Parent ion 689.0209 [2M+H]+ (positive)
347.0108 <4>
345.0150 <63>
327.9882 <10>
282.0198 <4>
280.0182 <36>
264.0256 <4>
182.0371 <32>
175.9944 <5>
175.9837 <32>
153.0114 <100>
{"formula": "C13H13ClN2O3S2", "fragments": "182.0371 C9H9ClNO+, 175.9837 C5H6NO2S2+", "rdbe": "8", "smiles": "Cc1ccc(C(=O)NCc2ccc(S(N)(=O)=O)s2)c(Cl)c1", "instrument": "Bruker timsTOF Pro 2", "collision_energy": "40 eV", "ccs": "233.9"}
